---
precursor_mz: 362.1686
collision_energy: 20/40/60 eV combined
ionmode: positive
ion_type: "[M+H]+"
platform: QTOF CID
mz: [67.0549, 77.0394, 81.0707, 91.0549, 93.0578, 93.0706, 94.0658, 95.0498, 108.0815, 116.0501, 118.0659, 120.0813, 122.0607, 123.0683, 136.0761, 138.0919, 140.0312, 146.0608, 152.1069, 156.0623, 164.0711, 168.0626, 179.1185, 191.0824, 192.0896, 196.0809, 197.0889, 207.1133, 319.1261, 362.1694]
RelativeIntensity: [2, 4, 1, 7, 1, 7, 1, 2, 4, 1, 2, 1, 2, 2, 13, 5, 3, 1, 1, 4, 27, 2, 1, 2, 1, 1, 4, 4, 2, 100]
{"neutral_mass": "361.1602", "precursor_ion": "C19H22F2N3O2+", "fragments": "164.0711 C9H10NO2+, 138.0919 C8H12NO+, 136.0761 C8H10NO+", "formula": "C19H21F2N3O2", "rdbe": "10", "groups": "amide, phenol, aniline nitrogen, benzene ring, pyridine, piperazine, aryl fluoride", "smiles": "CC(C)c1cc(C(=O)N2CCN(c3cc(F)ccc3F)CC2)cc(O)n1"}
